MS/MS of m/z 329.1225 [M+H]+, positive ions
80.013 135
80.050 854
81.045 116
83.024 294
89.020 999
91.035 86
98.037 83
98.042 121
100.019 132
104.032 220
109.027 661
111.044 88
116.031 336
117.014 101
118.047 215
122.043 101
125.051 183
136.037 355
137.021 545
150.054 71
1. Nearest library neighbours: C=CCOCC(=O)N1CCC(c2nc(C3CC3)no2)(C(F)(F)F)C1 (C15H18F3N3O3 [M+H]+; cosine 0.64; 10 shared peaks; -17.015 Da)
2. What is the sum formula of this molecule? C14H15F3N4O2
3. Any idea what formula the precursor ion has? C14H16F3N4O2+
4. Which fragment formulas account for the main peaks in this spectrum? 89.020 C4H3F2+; 83.024 C3H3N2O+; 80.050 C5H6N+
5. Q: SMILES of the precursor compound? Cc1noc(C2(C(F)(F)F)CCN(C(=O)C3(C#N)CCC3)C2)n1
6. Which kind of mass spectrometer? Bruker timsTOF Pro 2
7. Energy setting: 60 eV
8. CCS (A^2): 162.5
